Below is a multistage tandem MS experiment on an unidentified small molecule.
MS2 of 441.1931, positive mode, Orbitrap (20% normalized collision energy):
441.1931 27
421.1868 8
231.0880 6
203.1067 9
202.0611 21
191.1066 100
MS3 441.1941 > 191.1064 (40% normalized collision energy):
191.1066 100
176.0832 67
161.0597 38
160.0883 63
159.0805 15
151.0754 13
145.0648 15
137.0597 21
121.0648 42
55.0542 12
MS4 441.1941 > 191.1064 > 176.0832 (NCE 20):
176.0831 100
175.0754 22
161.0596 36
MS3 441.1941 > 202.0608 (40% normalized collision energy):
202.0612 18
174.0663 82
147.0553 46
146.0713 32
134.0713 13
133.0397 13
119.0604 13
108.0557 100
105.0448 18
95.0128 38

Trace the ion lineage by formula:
C23H26FN4O4+ -(C11H11FN4O2)-> C12H15O2+ -(CH3)-> C11H12O2+
C23H26FN4O4+ -(C13H18FNO2)-> C10H8N3O2+
Question: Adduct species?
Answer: [M+H]+
Question: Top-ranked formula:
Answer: C23H25FN4O4
Question: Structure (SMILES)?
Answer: COc1cc(OC)cc(C2(F)CCN(C(=O)c3ccc(=O)n(-c4cnn(C)c4)c3)CC2)c1
